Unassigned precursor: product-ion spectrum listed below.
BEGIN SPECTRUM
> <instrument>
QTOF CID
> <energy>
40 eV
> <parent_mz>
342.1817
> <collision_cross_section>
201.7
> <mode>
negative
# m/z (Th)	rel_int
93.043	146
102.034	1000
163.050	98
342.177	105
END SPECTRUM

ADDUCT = [M-H]-
FORMULA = C19H25N3O3
SMILES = N#Cc1ccc(NCC(=O)NC(C2CC2)C2(CO)CCOCC2)cc1
